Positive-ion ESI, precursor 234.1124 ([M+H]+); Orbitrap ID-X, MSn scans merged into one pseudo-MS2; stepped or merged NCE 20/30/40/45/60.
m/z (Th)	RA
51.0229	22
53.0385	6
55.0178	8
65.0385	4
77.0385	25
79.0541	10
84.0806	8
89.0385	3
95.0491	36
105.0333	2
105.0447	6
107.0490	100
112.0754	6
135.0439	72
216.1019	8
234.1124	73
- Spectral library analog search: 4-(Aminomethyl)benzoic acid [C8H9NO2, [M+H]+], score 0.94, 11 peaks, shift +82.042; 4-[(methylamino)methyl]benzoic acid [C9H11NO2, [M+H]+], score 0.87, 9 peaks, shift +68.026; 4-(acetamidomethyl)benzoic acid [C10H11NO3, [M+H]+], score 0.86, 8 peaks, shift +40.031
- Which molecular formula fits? C13H15NO3
- Product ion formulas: 135.0439 C8H7O2+, 107.0490 C7H7O+, 95.0491 C6H7O+
- Structure, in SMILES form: O=C(O)c1ccc(CN2CCCCC2=O)cc1
